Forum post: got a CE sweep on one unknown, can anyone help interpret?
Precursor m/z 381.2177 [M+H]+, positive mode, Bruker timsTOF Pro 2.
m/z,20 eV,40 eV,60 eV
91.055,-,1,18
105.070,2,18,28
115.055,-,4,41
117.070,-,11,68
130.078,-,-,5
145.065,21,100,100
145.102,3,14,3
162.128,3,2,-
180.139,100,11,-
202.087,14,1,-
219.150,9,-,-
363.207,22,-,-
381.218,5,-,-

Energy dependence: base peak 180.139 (C11H18NO+) at low CE -> 145.065 (C10H9O+) at high CE.
FRAGMENTS	363.207 C23H27N2O2+, 202.087 C12H12NO2+, 180.139 C11H18NO+, 145.102 C11H13+, 145.065 C10H9O+, 117.070 C9H9+, 115.055 C9H7+, 105.070 C8H9+
FORMULA	C23H28N2O3
SMILES	Cc1ccc(CC(CO)CNC(=O)CNC(=O)c2ccc3c(c2)CCC3)cc1
